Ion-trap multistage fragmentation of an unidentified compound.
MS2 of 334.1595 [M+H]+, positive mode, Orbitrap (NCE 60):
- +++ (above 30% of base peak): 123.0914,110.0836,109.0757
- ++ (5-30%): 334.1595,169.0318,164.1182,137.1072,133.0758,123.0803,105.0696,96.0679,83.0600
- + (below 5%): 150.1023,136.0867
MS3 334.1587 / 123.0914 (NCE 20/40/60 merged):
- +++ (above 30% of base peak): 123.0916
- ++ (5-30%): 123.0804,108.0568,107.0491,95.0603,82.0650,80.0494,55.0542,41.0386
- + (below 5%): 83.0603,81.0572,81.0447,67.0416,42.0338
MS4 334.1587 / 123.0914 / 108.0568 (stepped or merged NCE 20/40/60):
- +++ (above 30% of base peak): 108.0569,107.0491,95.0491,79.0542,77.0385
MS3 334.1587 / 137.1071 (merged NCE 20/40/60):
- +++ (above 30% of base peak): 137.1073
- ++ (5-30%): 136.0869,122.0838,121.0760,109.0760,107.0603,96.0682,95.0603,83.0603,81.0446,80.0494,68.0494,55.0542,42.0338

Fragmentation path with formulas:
C17H24N3O2S+, minus C10H13NO2S gives C7H11N2+
C17H24N3O2S+, minus C9H11NO2S gives C8H13N2+
{"formula": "C17H23N3O2S", "smiles": "Cc1ccc(S(=O)(=O)N2CCC(c3cncn3C)CC2)cc1C"}
